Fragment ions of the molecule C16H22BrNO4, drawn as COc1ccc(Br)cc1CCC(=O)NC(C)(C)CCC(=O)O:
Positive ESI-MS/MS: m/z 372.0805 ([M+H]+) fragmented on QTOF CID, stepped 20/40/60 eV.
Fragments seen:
114.0920:100 198.9758:69 168.9653:34 240.9862:28 212.9914:25
Collision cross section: 179.0
